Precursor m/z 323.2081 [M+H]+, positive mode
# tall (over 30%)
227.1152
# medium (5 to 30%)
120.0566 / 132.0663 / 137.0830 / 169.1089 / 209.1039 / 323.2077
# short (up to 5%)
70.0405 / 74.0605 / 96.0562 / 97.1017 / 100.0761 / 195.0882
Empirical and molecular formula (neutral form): C16H26N4O3. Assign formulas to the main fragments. 227.1152 C9H15N4O3+; 169.1089 C7H13N4O+; 120.0566 C6H6N3+. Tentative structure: COC1CC(c2ncn[nH]2)N(C(=O)COC2CCC(C)CC2)C1. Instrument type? Bruker timsTOF Pro 2. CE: 20/40/60 eV combined. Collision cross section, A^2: 180.8.
